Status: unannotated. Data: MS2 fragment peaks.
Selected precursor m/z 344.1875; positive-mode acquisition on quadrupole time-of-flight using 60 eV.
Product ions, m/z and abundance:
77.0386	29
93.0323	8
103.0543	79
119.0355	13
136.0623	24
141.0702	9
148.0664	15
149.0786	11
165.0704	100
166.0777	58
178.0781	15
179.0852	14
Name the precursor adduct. [M+H]+. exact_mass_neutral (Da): 343.1797. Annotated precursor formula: C21H22N5+. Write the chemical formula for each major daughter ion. 166.0777 C13H10+; 165.0704 C13H9+; 103.0543 C8H7+. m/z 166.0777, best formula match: C13H10+. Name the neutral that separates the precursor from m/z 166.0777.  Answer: C8H12N5. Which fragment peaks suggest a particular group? 136.0623 = protonated adenine, 77.0386 = phenyl. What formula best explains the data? C21H21N5. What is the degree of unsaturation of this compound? 14. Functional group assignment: aniline nitrogen, benzene ring, imidazole, pyrimidine. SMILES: CCn1cnc2c(NCC(c3ccccc3)c3ccccc3)ncnc21.
